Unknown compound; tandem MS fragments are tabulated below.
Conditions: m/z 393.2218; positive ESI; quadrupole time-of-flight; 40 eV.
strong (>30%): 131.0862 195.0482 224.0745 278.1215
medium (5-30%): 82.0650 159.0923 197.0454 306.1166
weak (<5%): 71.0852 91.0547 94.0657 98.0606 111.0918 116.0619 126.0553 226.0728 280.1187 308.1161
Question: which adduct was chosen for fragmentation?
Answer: [M+H]+
Question: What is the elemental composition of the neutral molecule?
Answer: C21H32N2O3S
Question: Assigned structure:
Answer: CCC(C)(C)NC(=O)C1CCN(S(=O)(=O)c2ccc3c(c2)CCCC3)CC1
